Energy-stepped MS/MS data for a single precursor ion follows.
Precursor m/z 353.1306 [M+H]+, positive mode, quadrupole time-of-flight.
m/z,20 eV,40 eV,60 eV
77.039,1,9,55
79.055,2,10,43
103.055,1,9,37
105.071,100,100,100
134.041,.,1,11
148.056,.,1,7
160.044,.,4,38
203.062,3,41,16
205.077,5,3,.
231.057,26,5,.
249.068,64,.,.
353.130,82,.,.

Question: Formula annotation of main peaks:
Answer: 249.068 C12H10FN2O3+, 231.057 C12H8FN2O2+, 203.062 C11H8FN2O+, 160.044 C9H5FN2+, 79.055 C6H7+, 77.039 C6H5+
Question: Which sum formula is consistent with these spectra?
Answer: C20H17FN2O3
Question: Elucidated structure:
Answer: Cc1cc(=O)c(C(=O)OCCc2ccccc2)nn1-c1ccccc1F
